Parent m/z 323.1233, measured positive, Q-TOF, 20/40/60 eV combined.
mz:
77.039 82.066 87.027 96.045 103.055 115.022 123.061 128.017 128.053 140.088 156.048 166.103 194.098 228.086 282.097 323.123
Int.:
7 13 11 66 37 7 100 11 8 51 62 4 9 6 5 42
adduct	[M+H]+
candidate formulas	C11H22F4N2S2 (-0.1 ppm), C7H21F2N6O2PS (+2.4 ppm), C16H19FN2O2S (+2.8 ppm); 62 CHNOPSFCl formulas within 10 ppm
formula	C16H19FN2O2S
diagnostic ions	77.039 = phenyl
smiles	Cc1cc(CSC(C)C(=O)NCCc2ccc(F)cc2)on1
